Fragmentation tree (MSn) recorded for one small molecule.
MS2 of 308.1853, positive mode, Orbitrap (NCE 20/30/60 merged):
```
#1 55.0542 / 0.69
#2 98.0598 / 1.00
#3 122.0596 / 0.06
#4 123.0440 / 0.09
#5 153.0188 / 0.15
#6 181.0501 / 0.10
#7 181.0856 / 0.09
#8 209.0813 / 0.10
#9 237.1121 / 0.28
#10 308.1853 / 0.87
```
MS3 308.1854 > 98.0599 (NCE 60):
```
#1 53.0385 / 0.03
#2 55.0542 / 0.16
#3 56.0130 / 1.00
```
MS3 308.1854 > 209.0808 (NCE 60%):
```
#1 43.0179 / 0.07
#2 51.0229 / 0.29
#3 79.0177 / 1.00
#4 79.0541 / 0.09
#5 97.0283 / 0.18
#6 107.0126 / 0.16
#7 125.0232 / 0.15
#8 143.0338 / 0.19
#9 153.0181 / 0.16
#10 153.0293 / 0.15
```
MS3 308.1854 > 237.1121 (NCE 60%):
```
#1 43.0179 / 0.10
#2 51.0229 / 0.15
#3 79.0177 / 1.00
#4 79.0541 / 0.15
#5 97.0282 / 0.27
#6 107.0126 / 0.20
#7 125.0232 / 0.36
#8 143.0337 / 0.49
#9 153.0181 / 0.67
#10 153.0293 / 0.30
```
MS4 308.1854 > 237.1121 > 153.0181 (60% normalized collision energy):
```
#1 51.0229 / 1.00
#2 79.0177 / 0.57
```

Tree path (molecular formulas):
C17H26NO4+ -(C12H18O3)-> C5H8NO+
C17H26NO4+ -(C6H13N)-> C11H13O4+
C17H26NO4+ -(C4H9N)-> C13H17O4+
{"adduct": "[M+H]+", "formula": "C17H25NO4", "name": "1-(3,4,5-triethoxybenzoyl)pyrrolidine", "smiles": "CCOc1cc(C(=O)N2CCCC2)cc(OCC)c1OCC"}
